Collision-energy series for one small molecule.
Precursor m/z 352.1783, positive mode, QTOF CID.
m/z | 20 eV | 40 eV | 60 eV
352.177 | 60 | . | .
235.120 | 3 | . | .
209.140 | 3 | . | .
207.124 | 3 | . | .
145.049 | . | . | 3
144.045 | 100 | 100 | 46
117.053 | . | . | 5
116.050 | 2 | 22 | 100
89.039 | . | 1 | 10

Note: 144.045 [C9H6NO+] is the top peak at low CE, replaced by 116.050 [C8H6N+] once the energy is high.
Adduct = [M+H]+
Formula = C19H21N5O2
Smiles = O(C)C1CC(c2nc(C3CC3)n[nH]2)N(C(=O)c2ccc3cc[nH]c3c2)C1
